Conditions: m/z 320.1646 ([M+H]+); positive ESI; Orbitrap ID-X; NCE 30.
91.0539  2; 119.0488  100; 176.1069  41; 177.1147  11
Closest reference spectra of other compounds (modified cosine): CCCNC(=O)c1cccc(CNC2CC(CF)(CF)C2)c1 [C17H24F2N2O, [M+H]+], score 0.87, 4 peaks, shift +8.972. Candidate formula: C21H21NO2. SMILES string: CCCNC(=O)c1cccc(COc2ccc3ccccc3c2)c1.
